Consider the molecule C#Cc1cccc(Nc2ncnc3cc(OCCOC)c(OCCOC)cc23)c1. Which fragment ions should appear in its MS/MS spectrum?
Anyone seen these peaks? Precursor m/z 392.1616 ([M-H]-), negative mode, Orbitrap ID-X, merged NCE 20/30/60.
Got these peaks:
+++ (> 30 %): 392.160 333.110 246.066 274.061 302.092
++ (5–30 %): 275.069 218.071 288.077
